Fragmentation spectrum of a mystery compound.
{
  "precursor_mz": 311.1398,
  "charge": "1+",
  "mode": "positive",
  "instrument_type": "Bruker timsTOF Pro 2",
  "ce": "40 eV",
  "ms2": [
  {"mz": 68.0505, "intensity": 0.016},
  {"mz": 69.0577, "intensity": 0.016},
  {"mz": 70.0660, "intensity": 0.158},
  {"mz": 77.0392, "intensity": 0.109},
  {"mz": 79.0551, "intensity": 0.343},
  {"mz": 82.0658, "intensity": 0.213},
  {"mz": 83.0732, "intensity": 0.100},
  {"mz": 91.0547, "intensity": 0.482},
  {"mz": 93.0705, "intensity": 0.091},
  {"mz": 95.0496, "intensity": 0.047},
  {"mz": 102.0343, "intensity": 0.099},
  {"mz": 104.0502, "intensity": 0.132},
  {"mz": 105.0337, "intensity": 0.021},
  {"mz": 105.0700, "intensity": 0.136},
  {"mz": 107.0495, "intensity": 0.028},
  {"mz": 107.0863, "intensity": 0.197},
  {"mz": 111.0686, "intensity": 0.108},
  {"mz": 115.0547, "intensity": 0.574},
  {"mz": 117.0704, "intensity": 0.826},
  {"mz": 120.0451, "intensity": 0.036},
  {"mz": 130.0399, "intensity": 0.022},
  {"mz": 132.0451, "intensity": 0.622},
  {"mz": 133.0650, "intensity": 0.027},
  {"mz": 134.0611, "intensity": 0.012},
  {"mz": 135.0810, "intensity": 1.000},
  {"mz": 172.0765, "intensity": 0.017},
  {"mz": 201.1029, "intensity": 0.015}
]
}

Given [M+H]+, one obtains M = 311.1398 - 1.0073 = 310.1325 Da.
Mass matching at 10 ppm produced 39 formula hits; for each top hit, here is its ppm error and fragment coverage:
C11H18N8OS +0.3 ppm, 100%
C15H19FN2O4 -1.2 ppm, 100%
C18H18N2O3 +2.5 ppm, 100%
C13H19ClN6O +5.3 ppm, 100%
Tie-break: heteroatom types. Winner C18H18N2O3 (+2.5 ppm, RDBE 11); runner-up C11H18N8OS needs more element kinds.
How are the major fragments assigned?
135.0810 C9H11O+, loss of C9H8N2O2
132.0451 C8H6NO+, loss of C10H13NO2
117.0704 C9H9+, loss of C9H10N2O3
115.0547 C9H7+, loss of C9H12N2O3
107.0863 C8H11+, loss of C10H8N2O3
91.0547 C7H7+, loss of C11H12N2O3
82.0658 C5H8N+, loss of C13H11NO3
79.0551 C6H7+, loss of C12H12N2O3
70.0660 C4H8N+, loss of C14H11NO3; pyrrolinium (proline/pyrrolidine immonium)
Q: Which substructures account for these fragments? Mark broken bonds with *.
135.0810 *CCCC(*)c1ccc(C)o1
132.0451 *COc1ccccc1C#N
79.0551 *c1ccccc1*
70.0660 *C1CCCN1*
Compound: Cc1ccc(C2CCCN2C(=O)COc2ccccc2C#N)o1; Formula: C18H18N2O3
